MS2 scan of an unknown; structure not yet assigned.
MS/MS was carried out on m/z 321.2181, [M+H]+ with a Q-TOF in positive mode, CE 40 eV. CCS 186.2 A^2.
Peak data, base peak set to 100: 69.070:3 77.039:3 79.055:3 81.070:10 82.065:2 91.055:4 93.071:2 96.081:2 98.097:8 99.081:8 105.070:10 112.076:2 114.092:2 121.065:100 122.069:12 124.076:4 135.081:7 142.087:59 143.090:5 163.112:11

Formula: C18H28N2O3
Name: 4-(hydroxymethyl)-N-[(2-methyl-4-propoxyphenyl)methyl]piperidine-1-carboxamide
Smiles: CCCOc1ccc(CNC(=O)N2CCC(CO)CC2)c(C)c1
